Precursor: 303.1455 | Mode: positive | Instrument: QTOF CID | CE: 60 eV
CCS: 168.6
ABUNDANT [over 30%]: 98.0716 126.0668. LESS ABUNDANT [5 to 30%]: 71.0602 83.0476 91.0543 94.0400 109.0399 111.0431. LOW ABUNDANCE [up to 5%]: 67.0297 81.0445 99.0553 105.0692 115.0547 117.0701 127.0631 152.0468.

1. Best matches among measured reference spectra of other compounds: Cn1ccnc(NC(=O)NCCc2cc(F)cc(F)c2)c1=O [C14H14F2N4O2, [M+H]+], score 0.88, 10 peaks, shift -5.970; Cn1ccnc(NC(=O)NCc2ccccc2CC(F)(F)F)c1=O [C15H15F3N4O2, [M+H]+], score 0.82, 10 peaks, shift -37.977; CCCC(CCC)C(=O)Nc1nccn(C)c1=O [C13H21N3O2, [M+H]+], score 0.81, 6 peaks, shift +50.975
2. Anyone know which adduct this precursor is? [M+H]+
3. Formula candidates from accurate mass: C15H18N4O3 (+1.1 ppm), C8H24ClN6O2P (-1.5 ppm), C12H25ClF2N2S (-4.2 ppm), C9H20F2N4O5 (-6.5 ppm), C9H23ClN4O5 (+8.4 ppm); 33 CHNOPSFCl formulas within 10 ppm
4. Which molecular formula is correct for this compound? C15H18N4O3
5. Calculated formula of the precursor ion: C15H19N4O3+
6. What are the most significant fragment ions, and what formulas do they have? 126.0668 C5H8N3O+; 109.0399 C5H5N2O+; 98.0716 C4H8N3+; 94.0400 C4H4N3+; 91.0543 C7H7+
7. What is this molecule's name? 1-(1-hydroxy-3-phenylpropan-2-yl)-3-(4-methyl-3-oxo-3,4-dihydropyrazin-2-yl)urea
8. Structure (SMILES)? Cn1ccnc(NC(=O)NC(CO)Cc2ccccc2)c1=O
